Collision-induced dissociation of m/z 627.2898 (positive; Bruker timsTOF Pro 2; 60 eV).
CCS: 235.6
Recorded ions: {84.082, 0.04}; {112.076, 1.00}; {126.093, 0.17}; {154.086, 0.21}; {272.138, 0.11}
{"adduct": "[2M+H]+", "formula": "C17H19N3O3", "fragments": "272.138 C15H18N3O2+; 126.093 C7H12NO+; 112.076 C6H10NO+; 84.082 C5H10N+", "smiles": "CC(=O)N1CCCC(c2nc(-c3ccc4c(c3)CCO4)no2)C1"}
